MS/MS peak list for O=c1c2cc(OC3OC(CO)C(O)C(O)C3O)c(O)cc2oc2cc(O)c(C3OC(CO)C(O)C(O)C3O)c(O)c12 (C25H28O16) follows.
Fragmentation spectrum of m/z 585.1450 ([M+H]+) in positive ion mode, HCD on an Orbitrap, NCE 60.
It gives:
Big peaks (>30%): 273.040 / 303.050 / 299.055
Mid-size peaks (5-30%): 339.050 / 257.045 / 285.040 / 313.071 / 327.050 / 351.050 / 271.060 / 323.055 / 261.040
Small peaks (<5%): 295.061 / 297.040 / 369.061 / 299.019 / 260.032 / 85.028 / 311.056 / 285.076
